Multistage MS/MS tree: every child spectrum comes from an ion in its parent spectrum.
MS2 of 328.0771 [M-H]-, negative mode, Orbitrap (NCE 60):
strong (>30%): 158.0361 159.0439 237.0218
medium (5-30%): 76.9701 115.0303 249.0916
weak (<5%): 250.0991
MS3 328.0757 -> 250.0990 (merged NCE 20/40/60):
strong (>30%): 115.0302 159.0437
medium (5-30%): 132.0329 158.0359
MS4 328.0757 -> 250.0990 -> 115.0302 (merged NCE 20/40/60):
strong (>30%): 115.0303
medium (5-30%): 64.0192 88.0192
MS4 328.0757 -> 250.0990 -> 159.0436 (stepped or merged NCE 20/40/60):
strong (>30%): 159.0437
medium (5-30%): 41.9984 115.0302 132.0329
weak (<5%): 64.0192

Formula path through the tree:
C16H14N3O3S- -(CH2O2S)-> C15H12N3O- -(C8H9NO)-> C7H3N2-
C16H14N3O3S- -(CH2O2S)-> C15H12N3O- -(C7H7)-> C8H5N3O-
Molecular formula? C16H15N3O3S. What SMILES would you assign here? CS(=O)(=O)Nc1ccc2ncn(Cc3ccccc3)c(=O)c2c1. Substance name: N-(3-benzyl-4-oxo-3,4-dihydroquinazolin-6-yl)methanesulfonamide.
